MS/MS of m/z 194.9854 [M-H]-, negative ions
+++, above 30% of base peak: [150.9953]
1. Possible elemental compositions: C9H5ClO3 (-0.2 ppm), C8H5O4P (+0.7 ppm), C7H7ClF2S (+0.9 ppm), C4H6Cl2N4O (+4.1 ppm); 5 CHNOPSFCl formulas within 5 ppm
2. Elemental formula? C9H5ClO3
3. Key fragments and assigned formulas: 150.9953 C8H4ClO-
4. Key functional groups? carboxylic acid, benzene ring, furan, aryl chloride
5. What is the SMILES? O=C(O)c1c(Cl)oc2ccccc12
6. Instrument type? Orbitrap ID-X
7. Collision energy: NCE 20
